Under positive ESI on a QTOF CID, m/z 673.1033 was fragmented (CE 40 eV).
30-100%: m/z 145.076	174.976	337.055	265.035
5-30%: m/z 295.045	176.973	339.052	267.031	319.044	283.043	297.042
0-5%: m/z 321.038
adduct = [2M+H]+
formula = C16H11ClF2N2O2
rdbe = 11
smiles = O=C1CCN(C(=O)c2ccc(F)c(Cl)c2F)c2ccccc2N1
